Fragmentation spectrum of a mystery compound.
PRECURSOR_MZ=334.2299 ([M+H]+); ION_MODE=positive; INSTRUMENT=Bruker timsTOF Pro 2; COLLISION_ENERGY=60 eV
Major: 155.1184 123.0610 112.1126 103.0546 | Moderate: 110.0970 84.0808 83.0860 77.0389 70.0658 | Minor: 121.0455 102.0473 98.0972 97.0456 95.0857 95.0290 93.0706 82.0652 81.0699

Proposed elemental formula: C19H28FN3O
Structural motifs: secondary amine, urea, benzene ring, piperidine, aryl fluoride
Annotated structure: C(NC(=O)N(CCc1ccc(F)cc1)C1CC1)C1(C)CCNCC1
Compound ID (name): 1-cyclopropyl-1-[2-(4-fluorophenyl)ethyl]-3-[(4-methylpiperidin-4-yl)methyl]urea
